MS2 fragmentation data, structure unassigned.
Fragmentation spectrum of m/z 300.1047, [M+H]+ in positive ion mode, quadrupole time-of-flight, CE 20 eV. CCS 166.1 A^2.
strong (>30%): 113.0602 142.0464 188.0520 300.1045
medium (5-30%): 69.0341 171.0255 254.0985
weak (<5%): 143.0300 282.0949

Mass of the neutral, [M+H]+ basis: 300.1047 - 1.0073 = 299.0974 Da
Formula: C14H15F2NO4, +1.7 ppm, RDBE 7 (one of 39 candidates at 10 ppm).
Fragment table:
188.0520 C8H8F2NO2+, loss of C6H8O2
171.0255 C8H5F2O2+, loss of C6H11NO2
142.0464 C7H6F2N+, loss of C7H10O4
113.0602 C6H9O2+, loss of C8H7F2NO2
69.0341 C4H5O+, loss of C10H11F2NO3
Here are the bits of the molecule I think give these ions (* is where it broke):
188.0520 *NC(C(=O)O)c1cc(F)ccc1F
171.0255 *C(C(=O)O)c1cc(F)ccc1F
142.0464 *NC(*)c1cc(F)ccc1F
113.0602 *C(=O)CC1CCOC1
Output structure O=C(CC1CCOC1)NC(C(=O)O)c1cc(F)ccc1F, formula C14H15F2NO4.
